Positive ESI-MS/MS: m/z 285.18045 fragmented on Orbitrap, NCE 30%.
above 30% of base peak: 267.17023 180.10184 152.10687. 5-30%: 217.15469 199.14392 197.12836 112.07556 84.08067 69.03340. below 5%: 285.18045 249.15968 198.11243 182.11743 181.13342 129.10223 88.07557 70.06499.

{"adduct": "[M+H]+", "formula": "C14H24N2O4", "smiles": "CC(O)(CO)CNC(=O)C1CCCN(C(=O)C2CC2)C1"}
